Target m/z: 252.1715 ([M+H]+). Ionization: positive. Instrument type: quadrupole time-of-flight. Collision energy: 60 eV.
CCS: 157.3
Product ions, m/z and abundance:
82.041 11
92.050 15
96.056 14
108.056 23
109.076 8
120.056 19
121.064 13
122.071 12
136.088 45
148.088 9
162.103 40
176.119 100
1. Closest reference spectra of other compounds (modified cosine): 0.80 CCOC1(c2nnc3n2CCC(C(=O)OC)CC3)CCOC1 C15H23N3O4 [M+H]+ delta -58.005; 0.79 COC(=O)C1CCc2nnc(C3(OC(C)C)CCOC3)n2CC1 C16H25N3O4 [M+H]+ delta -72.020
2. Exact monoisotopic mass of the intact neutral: 251.1634
3. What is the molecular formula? C13H21N3O2
4. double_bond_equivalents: 5
5. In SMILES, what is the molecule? COC(=O)C1CCc2nnc(C(C)(C)C)n2CC1
6. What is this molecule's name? methyl 3-tert-butyl-5H,6H,7H,8H,9H-[1,2,4]triazolo[4,3-a]azepine-7-carboxylate
